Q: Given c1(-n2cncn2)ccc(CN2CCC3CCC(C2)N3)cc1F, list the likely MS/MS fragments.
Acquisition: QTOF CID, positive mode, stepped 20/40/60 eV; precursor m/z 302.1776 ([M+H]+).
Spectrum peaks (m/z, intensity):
75.023 4
95.029 11
96.025 12
102.034 19
122.041 43
149.052 51
176.063 56
302.178 100
